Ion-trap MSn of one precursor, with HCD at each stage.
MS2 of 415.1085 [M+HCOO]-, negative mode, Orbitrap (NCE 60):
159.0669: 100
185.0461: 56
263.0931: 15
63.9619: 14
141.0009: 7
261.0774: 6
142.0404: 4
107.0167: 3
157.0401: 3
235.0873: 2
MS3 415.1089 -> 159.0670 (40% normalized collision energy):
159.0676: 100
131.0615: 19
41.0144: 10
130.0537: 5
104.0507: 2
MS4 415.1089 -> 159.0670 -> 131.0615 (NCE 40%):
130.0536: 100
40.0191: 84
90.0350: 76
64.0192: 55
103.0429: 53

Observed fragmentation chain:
C19H19N4O5S- -(C11H12O5S)-> C8H7N4- -(N2)-> C8H7N2-
State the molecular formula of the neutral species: C18H18N4O3S. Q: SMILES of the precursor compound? CC(C)S(=O)(=O)c1ccccc1C(=O)Nc1cccc(-c2ncn[nH]2)c1.
